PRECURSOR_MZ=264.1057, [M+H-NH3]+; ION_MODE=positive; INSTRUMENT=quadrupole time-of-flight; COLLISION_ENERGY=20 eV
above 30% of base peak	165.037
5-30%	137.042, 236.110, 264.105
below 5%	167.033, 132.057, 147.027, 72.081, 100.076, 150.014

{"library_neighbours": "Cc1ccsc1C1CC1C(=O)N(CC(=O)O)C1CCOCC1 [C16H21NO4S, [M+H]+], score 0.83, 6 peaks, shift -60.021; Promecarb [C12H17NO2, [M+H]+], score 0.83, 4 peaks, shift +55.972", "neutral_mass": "280.1245", "candidate_formulas": "C12H14F2N6 (+0.6 ppm), C14H20N2O2S (+1.5 ppm), C13H25ClO2S (-5.0 ppm); 23 CHNOPSFCl formulas within 10 ppm", "formula": "C14H20N2O2S", "groups": "amide; thiophene", "smiles": "Cc1ccc(C2CC2C(=O)NCC(C)(C)C(N)=O)s1"}
